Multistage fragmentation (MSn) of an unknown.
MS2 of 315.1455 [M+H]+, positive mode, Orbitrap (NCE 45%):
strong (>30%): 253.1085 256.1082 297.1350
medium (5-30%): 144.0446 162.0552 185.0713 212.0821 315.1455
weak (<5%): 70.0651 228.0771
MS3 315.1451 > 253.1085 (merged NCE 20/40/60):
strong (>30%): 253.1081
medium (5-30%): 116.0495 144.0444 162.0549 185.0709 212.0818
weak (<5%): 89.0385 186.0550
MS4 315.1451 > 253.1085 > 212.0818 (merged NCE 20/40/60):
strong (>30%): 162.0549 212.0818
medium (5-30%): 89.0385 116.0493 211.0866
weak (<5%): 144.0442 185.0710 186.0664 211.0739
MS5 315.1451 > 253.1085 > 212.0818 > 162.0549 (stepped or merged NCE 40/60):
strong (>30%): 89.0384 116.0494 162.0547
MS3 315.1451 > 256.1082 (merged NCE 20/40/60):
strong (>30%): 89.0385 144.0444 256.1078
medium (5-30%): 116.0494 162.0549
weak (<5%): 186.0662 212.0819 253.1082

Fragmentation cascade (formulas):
C16H19N4O3+ -(C2H6O2)-> C14H13N4O+ -(C2H3N)-> C12H10N3O+
C16H19N4O3+ -(C2H5NO)-> C14H14N3O2+
- State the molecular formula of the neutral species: C16H18N4O3
- 2D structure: Cc1cc(Nc2ccccc2C(=O)O)nc(N2CCOCC2)n1
